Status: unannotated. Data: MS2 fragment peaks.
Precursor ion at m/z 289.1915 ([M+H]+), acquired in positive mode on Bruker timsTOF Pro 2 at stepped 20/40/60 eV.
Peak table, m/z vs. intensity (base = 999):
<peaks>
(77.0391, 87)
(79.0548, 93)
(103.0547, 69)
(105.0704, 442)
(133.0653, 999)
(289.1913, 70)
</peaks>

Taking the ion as [M+H]+, the neutral mass is 289.1915 - 1.0073 = 288.1842 Da.
Accurate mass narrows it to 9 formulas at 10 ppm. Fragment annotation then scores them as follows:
C10H24N8S -0.8 ppm, 37%
C17H24N2O2 +1.5 ppm, 100%
C10H21FN8O +6.9 ppm, 37%
Taking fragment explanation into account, C17H24N2O2 ranks highest (+1.5 ppm; RDBE 7).
Annotated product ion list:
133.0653 C9H9O+, loss of C8H16N2O
105.0704 C8H9+, loss of C9H16N2O2
103.0547 C8H7+, loss of C9H18N2O2
79.0548 C6H7+, loss of C11H18N2O2
77.0391 C6H5+, loss of C11H20N2O2; phenyl
These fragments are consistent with 2-[1-(2,6-dimethylbenzoyl)azepan-4-yl]acetamide, C17H24N2O2 (Cc1cccc(C)c1C(=O)N1CCCC(CC(N)=O)CC1).
Caveat: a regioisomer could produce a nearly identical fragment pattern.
